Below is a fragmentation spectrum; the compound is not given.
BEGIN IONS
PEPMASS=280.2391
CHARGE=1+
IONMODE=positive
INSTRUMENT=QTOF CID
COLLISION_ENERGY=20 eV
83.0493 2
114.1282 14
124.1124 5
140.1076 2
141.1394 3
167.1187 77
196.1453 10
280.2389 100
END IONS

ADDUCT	[M+H]+
NEUTRAL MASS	279.2311
FRAGMENTS	196.1453 C10H18N3O+; 167.1187 C9H15N2O+; 124.1124 C8H14N+; 114.1282 C7H16N+
FORMULA	C16H29N3O
SMILES	CC1(C)CN(C(=O)NC2CCN(C3CC3)CC2)C1(C)C
